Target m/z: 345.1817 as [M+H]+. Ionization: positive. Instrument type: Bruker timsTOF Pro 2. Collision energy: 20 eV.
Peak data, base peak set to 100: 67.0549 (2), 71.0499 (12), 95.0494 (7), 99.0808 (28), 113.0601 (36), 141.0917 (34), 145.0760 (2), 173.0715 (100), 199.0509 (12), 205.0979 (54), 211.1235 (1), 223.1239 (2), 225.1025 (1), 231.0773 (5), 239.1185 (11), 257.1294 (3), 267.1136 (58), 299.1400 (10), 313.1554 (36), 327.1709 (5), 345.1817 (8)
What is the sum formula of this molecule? C19H24N2O4. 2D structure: CCOC1CC(CC(=O)Nc2c(C(=O)OC)n(C)c3ccccc23)C1.
